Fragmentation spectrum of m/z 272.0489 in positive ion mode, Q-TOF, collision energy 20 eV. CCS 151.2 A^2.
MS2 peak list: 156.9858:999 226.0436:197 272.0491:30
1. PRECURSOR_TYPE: [M+H]+
2. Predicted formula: C12H11ClFNO3
3. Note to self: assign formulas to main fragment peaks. 226.0436 C11H10ClFNO+, 156.9858 C7H3ClFO+
4. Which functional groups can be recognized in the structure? carboxylic acid; amide; benzene ring; pyrrolidine; aryl fluoride; aryl chloride
5. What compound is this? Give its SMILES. O=C(O)C1CCCN1C(=O)c1ccc(F)cc1Cl
